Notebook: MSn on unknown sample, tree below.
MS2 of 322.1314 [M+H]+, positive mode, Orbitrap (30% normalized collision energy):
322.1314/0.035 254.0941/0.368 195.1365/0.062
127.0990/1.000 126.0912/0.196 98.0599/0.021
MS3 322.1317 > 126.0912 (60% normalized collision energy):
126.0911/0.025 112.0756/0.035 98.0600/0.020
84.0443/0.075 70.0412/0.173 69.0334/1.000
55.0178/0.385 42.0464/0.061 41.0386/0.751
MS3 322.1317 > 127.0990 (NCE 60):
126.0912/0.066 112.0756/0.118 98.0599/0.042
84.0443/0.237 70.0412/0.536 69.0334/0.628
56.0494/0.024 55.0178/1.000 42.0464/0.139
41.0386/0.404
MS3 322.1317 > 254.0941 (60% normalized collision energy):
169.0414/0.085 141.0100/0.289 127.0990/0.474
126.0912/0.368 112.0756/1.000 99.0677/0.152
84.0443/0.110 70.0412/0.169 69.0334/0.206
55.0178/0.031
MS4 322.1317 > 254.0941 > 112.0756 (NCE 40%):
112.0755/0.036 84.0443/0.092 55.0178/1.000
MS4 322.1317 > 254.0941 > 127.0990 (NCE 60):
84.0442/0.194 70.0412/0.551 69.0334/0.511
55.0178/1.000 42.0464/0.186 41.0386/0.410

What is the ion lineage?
C16H21ClN3O2+ -(C9H9ClN2O)-> C7H12NO+
C16H21ClN3O2+ -(C9H8ClN2O)-> C7H13NO+
C16H21ClN3O2+ -(C3H4N2)-> C13H17ClNO2+ -(C7H7ClO)-> C6H10NO+
C16H21ClN3O2+ -(C3H4N2)-> C13H17ClNO2+ -(C6H4ClO)-> C7H13NO+
- Which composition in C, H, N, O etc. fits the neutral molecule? C16H20ClN3O2
- Can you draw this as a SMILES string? CC(C)(Oc1ccc(Cl)cc1)C(=O)NCCCn1ccnc1
